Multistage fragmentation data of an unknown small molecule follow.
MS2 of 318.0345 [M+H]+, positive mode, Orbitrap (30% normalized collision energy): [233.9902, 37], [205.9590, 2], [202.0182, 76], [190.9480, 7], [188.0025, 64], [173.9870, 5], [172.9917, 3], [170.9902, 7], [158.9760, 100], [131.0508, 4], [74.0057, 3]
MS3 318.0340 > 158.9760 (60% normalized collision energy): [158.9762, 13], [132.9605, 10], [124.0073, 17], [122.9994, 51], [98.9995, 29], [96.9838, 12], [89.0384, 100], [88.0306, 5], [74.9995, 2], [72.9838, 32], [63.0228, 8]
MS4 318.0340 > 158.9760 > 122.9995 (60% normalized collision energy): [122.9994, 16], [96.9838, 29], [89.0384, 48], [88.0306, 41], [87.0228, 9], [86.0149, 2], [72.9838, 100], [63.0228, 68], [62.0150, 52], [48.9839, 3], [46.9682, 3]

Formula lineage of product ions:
C11H14Cl2N5S+ -(C4H9N5S)-> C7H5Cl2+ -(ClH)-> C7H4Cl+
Q: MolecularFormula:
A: C11H13Cl2N5S
Q: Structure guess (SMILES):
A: c1ccc(Cl)c(CNCCSc2nnnn2C)c1Cl
